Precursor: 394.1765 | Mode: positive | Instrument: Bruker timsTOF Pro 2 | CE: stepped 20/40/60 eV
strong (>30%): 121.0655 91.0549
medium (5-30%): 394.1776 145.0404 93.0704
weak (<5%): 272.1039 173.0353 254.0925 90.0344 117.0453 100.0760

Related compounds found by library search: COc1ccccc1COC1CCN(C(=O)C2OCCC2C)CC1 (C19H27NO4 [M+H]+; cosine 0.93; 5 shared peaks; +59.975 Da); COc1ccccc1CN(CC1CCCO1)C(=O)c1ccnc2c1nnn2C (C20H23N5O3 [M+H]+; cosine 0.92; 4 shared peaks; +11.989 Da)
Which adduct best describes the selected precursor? [M+H]+
Neutral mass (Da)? 393.1689
Molecular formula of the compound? C22H23N3O4
Which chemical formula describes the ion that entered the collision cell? C22H24N3O4+
Annotated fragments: 145.0404 C8H5N2O+; 121.0655 C8H9O+; 91.0549 C7H7+
SMILES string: COc1ccccc1COC1CCN(C(=O)c2n[nH]c3ccccc3c2=O)CC1
